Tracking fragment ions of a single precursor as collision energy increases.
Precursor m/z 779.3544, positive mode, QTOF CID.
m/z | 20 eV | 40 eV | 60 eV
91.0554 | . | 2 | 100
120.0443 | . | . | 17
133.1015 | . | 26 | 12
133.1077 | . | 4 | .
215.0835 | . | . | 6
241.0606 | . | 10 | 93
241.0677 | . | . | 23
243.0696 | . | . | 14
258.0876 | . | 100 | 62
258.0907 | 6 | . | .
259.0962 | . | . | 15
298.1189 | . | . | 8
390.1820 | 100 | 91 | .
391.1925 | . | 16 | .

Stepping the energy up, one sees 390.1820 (C23H24N3O3+) lose its lead to 91.0554 (C7H7+).
- What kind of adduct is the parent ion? [2M+H]+
- Which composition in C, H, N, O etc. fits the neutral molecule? C23H23N3O3
- Inferred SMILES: CCCC(NC(=O)c1ccc(NC(=O)c2ccc(=O)[nH]c2)cc1)c1ccccc1
